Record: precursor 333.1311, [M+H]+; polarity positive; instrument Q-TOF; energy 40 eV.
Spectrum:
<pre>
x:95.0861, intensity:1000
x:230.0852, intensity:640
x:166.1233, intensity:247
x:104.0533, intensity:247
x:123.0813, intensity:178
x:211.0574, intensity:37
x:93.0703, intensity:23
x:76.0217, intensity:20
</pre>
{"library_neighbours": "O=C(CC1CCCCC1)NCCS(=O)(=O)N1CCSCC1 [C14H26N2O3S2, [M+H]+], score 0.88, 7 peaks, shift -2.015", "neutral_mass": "332.1228", "candidate_formulas": "C14H24N2O3S2 (+3.0 ppm), C9H22F2N6OS2 (-7.9 ppm), C15H25O4PS (+8.1 ppm); 69 CHNOPSFCl formulas within 10 ppm", "formula": "C14H24N2O3S2", "rdbe": "4", "groups": "amide; sulfonamide; thioether", "smiles": "O=C(NCCS(=O)(=O)N1CCSCC1)C1CC2CCC1C2"}
